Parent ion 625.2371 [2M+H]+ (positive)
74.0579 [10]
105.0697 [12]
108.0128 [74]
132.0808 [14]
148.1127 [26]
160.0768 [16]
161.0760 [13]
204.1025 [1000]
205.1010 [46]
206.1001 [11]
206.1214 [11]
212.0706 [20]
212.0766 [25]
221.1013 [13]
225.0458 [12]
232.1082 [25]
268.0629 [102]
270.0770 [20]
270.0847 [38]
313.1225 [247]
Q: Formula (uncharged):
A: C14H20N2O4S
Q: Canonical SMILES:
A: c1(S(=O)(=O)N(C)C)ccc(C(C)C(=O)N2CC(O)C2)cc1
Q: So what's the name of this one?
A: 4-[1-(3-hydroxyazetidin-1-yl)-1-oxopropan-2-yl]-N,N-dimethylbenzene-1-sulfonamide
Q: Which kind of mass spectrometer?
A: Bruker timsTOF Pro 2
Q: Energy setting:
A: 60 eV
Q: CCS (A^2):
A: 236.7
